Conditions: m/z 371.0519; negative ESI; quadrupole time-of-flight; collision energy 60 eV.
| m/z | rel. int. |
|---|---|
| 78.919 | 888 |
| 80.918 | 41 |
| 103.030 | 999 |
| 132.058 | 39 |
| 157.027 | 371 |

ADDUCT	[M-H]-
FORMULA	C17H17BrN4O
RDBE	11
SMILES	CC(NC(=O)CN(C)c1ccc(C#N)cn1)c1cccc(Br)c1
NAME	N-[1-(3-bromophenyl)ethyl]-2-[(5-cyanopyridin-2-yl)(methyl)amino]acetamide
